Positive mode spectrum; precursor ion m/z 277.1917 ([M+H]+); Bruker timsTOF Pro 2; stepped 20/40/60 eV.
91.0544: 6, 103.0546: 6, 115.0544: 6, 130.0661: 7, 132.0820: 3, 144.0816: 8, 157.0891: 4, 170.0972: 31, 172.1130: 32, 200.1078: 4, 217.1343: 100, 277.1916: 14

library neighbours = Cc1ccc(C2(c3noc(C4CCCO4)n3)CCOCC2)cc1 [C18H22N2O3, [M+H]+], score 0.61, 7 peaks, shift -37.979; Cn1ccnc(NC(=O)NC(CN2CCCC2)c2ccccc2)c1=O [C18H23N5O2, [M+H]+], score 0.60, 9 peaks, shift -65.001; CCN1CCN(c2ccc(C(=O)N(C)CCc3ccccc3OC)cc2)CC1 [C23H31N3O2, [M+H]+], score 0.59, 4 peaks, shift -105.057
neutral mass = 276.1838
formula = C16H24N2O2
fragments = 217.1343 C13H17N2O+, 172.1130 C12H14N+, 170.0972 C12H12N+
diagnostic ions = 91.0544 = benzyl/tropylium
rdbe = 6
smiles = C(C)(C)OC(CN1CCC(C(N)=O)C1)c1ccccc1
